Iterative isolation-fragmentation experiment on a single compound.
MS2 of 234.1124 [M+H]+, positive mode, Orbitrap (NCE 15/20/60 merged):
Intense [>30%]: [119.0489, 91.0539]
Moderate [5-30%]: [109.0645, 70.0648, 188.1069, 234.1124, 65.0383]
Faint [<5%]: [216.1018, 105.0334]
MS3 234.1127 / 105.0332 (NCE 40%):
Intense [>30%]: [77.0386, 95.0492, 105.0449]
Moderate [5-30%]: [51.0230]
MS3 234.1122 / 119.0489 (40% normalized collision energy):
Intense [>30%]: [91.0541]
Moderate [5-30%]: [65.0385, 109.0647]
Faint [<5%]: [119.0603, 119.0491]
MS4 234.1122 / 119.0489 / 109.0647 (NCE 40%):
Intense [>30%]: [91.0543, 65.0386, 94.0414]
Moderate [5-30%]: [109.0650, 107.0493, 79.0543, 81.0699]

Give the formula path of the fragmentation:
C13H16NO3+, minus C6H11NO2 gives C7H5O+
C13H16NO3+, minus C5H9NO2 gives C8H7O+
FORMULA: C13H15NO3
SMILES: Cc1cccc(C(=O)NC2(C(=O)O)CCC2)c1
